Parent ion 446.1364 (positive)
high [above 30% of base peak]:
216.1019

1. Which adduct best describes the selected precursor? [M+H]+
2. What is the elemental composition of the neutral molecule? C23H24ClNO6
3. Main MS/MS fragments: 216.1019 C13H14NO2+
4. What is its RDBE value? 12
5. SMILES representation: CCOc1cc(C2C3=C(CCCC3=O)NC3=C2C(=O)CCC3)cc(Cl)c1OCC(=O)O
6. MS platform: Orbitrap ID-X
7. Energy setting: stepped or merged NCE 15/20/60
